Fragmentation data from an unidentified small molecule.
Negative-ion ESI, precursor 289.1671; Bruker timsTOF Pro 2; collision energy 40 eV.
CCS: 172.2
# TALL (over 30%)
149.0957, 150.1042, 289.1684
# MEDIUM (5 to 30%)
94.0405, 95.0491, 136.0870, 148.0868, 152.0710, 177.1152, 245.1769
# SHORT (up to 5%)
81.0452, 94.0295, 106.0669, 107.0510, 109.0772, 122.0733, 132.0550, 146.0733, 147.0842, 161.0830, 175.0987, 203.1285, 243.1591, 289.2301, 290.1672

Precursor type [M-H]-; M(neutral) = 289.1671 + 1.0073 = 290.1744 Da.
At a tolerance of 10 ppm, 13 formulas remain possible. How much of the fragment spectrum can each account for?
C15H22N4O2 +0.3 ppm, 98%
C12H23FN4O3 -3.6 ppm, 87%
C8H19FN10O +5.7 ppm, 91%
C11H18N10 +9.6 ppm, 89%
m/z 245.1769 unexplained by C8H19FN10O; explained by C15H22N4O2 as C14H21N4-.
The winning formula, C15H22N4O2, shows a +0.3 ppm deviation and RDBE 7.
Fragment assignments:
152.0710 C8H10NO2-, loss of C7H11N3
150.1042 C8H12N3-, loss of C7H9NO2
148.0868 C8H10N3-, loss of C7H11NO2
136.0870 C7H10N3-, loss of C8H11NO2
95.0491 C6H7O-, loss of C9H14N4O
Substructure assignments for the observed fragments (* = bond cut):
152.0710 *CN1CCCC2CC21C(=O)O
150.1042 *Cc1nnc2n1CCCCC2
148.0868 *Cc1nnc2n1CCCCC2
136.0870 *c1nnc2n1CCCCC2
Match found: C15H22N4O2 / O=C(O)C12CC1CCCN2Cc1nnc2n1CCCCC2
